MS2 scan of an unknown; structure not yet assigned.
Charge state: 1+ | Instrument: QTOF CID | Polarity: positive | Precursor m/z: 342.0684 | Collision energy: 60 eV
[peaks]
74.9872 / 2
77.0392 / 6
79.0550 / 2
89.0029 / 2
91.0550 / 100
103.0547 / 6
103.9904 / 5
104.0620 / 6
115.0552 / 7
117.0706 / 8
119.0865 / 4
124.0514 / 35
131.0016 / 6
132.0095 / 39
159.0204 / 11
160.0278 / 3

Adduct [M+H]+ -> M = 342.0684 - 1.0073 = 341.0611 Da
Taking C14H16ClN3O3S from the 104 candidates at 10 ppm (+3.0 ppm error, RDBE 8).
Fragments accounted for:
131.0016 C4H4ClN2O+, loss of C10H13NO2S
124.0514 C5H6N3O+, loss of C9H11ClO2S
117.0706 C9H9+, loss of C5H8ClN3O3S
104.0620 C8H8+, loss of C6H9ClN3O3S
103.0547 C8H7+, loss of C6H10ClN3O3S
91.0550 C7H7+, loss of C7H10ClN3O3S; benzyl/tropylium
77.0392 C6H5+, loss of C8H12ClN3O3S; phenyl
Candidate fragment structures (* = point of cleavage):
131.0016 *c1cnn(*)c(=O)c1Cl
124.0514 *Nc1cnn(C)c(=O)c1*
117.0706 *c1ccc(CCC)cc1
104.0620 *CCc1ccc(*)cc1
Hence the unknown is CCCc1ccc(S(=O)(=O)Nc2cnn(C)c(=O)c2Cl)cc1, corresponding to C14H16ClN3O3S.
